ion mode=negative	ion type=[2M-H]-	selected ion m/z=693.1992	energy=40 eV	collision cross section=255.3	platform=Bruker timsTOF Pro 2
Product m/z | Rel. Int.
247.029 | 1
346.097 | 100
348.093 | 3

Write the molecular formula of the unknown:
C17H18ClN3O3
Can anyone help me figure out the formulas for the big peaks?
346.097 C17H17ClN3O3-
